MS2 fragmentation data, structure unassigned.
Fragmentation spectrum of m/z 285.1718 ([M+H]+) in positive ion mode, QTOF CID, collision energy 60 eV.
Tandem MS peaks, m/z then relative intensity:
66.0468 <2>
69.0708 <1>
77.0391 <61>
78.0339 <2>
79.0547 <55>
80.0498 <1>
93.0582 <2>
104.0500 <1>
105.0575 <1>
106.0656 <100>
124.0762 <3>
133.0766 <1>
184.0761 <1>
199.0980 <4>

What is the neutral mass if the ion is [M+H]+? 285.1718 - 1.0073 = 284.1645 Da.
Taking C16H20N4O from the 16 candidates at 10 ppm (+2.9 ppm error, RDBE 9).
Sub-formulas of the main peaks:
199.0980 C11H11N4+, loss of C5H10O
106.0656 C7H8N+, loss of C9H13N3O
77.0391 C6H5+, loss of C10H16N4O
Verdict: c1(C(=O)Nc2cnn(C(C)C3CC3)c2)cc(CC)ccn1 (formula C16H20N4O).
